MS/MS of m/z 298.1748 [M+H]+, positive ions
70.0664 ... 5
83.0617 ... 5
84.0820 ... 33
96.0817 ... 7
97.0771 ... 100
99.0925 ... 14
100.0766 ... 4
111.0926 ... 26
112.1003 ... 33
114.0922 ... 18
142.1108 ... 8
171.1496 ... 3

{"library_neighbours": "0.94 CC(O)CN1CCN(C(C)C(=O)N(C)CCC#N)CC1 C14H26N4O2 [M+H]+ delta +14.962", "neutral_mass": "297.1664", "formula": "C12H22F3N3O2", "smiles": "CC(O)CN1CCN(C(C)C(=O)NCC(F)(F)F)CC1", "instrument": "Bruker timsTOF Pro 2", "collision_energy": "60 eV"}
